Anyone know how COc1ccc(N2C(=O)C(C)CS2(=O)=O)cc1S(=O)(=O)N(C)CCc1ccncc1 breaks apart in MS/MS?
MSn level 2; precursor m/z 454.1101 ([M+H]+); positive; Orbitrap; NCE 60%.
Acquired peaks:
69.033	100	C4H5O+
106.065	28	C7H8N+
160.076	22	C10H10NO+
168.011	18	C7H6NO2S+
254.048	14	C11H12NO4S+
148.039	14	C8H6NO2+
252.043	12
90.034	10	C6H4N+
138.001	9	C6H4NOS+
162.091	9	C10H12NO+
140.016	8	C6H6NOS+
134.060	8
